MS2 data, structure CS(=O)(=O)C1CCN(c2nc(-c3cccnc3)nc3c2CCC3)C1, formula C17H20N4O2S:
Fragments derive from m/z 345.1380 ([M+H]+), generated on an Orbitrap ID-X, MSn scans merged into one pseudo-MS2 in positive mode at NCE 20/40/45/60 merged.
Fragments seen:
MZ <- c(53.0386, 65.0385, 67.0541, 79.0416, 80.0494, 94.0650, 105.0447, 119.0603, 121.0759, 144.0807, 161.1073, 196.0868, 225.1135, 248.1182, 265.1447, 345.1374)
int <- c(5.4, 4.9, 14.8, 4.7, 5.8, 15.5, 3.7, 2.8, 37.5, 3.5, 2.7, 3.2, 100.0, 5.2, 70.0, 74.1)
assignment <- c("C4H5+", NA, NA, "C5H5N+", "C5H6N+", NA, NA, "C7H7N2+", "C7H9N2+", NA, NA, "C12H10N3+", "C13H13N4+", "C16H14N3+", "C16H17N4+", "C17H21N4O2S+")
